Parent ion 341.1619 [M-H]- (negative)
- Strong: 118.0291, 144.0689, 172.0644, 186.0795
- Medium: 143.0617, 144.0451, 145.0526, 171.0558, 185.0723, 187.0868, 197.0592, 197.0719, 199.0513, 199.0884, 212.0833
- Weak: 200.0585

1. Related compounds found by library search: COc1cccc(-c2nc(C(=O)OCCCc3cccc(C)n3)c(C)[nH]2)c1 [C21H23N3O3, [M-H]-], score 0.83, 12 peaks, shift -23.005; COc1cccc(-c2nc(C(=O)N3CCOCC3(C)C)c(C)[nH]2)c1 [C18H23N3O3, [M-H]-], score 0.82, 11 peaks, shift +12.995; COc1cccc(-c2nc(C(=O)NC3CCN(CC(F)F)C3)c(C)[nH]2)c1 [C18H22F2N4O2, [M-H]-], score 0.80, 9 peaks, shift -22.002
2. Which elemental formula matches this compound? C18H22N4O3
3. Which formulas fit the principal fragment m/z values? 212.0833 C12H10N3O-; 197.0719 C12H9N2O-; 187.0868 C11H11N2O-; 186.0795 C11H10N2O-; 172.0644 C10H8N2O-; 171.0558 C10H7N2O-; 145.0526 C7H5N4-; 144.0689 C9H8N2-
4. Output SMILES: COc1cccc(-c2nc(C(=O)N3CCCNC(=O)C3C)c(C)[nH]2)c1
5. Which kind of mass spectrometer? Bruker timsTOF Pro 2
6. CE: 60 eV
7. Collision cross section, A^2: 186.9
